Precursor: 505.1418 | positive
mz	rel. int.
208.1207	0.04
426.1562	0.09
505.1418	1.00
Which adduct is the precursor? [M+H]+. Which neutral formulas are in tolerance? C22H25ClN6O4S (-0.3 ppm), C17H32Cl2F2O10 (+0.9 ppm), C15H30ClF4N4O4PS (-1.0 ppm), C21H27F6O3PS (+4.5 ppm); 257 CHNOPSFCl formulas within 5 ppm. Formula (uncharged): C22H25ClN6O4S. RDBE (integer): 13. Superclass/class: Organoheterocyclic compounds > Oxazinanes > Morpholines. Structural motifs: methoxy, aniline nitrogen, sulfonamide, benzene ring, morpholine, pyrimidine, aryl chloride. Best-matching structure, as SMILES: COc1cc(N2CCOCC2)ccc1Nc1ncc(Cl)c(Nc2ccccc2NS(C)(=O)=O)n1. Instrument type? Orbitrap ID-X. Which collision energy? NCE 20.
